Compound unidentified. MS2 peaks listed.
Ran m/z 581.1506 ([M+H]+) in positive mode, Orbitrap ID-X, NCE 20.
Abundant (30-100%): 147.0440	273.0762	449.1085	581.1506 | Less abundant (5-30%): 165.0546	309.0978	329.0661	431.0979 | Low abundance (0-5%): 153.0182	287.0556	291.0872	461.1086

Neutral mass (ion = [M+H]+): 581.1506 - 1.0073 = 580.1433 Da.
Tolerance 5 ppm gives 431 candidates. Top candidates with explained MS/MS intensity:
C22H25ClN8O9 0.0 ppm, 100%
C28H22F6N2O5 +0.1 ppm, 100%
C21H25N8O10P +0.3 ppm, 100%
C26H28O15 +0.9 ppm, 100%
Result: C26H28O15 (+0.9 ppm, RDBE 13). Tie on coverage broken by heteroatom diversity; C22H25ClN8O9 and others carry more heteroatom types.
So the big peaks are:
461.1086 C22H21O11+, loss of C4H8O4
449.1085 C21H21O11+, loss of an anhydropentose (C5H8O4)
431.0979 C21H19O10+, loss of C5H10O5
329.0661 C17H13O7+, loss of C9H16O8
309.0978 C15H17O7+, loss of C11H12O8
273.0762 C15H13O5+, loss of C11H16O10
153.0182 C7H5O4+, loss of C19H24O11; flavonoid A-ring RDA ion (1,3A+)
147.0440 C9H7O2+, loss of C17H22O13
Cleaved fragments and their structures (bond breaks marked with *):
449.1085 *OC1C(c2c(O)cc(O)c3c(=O)cc(-c4ccc(O)c(O)c4)oc23)OC(CO)C(O)C1O
431.0979 *C1C(c2c(O)cc(O)c3c(=O)cc(-c4ccc(O)c(O)c4)oc23)OC(CO)C(O)C1O
Primary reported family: Ranunculaceae
What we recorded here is 2''-O-beta-D-Xylopyranosylorientin, with formula C26H28O15 and SMILES O=c1cc(-c2ccc(O)c(O)c2)oc2c(C3OC(CO)C(O)C(O)C3OC3OCC(O)C(O)C3O)c(O)cc(O)c12.
